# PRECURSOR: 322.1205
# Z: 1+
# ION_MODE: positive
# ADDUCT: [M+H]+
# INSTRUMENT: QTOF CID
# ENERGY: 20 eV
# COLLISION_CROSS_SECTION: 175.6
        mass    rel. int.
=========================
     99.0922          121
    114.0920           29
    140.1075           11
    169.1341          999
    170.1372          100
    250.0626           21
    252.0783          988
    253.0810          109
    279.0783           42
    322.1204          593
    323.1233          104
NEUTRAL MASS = 321.1123
CANDIDATE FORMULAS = C18H15F4N (-2.6 ppm), C12H21Cl2N5O (+2.8 ppm), C13H18F3N3OS (+3.0 ppm), C11H21ClN5O2P (+3.4 ppm); 53 CHNOPSFCl formulas within 10 ppm
FORMULA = C13H18F3N3OS
NAME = 2-methyl-1-(4-{[4-(trifluoromethyl)-1,3-thiazol-2-yl]methyl}piperazin-1-yl)propan-1-one
SMILES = CC(C)C(=O)N1CCN(Cc2nc(C(F)(F)F)cs2)CC1
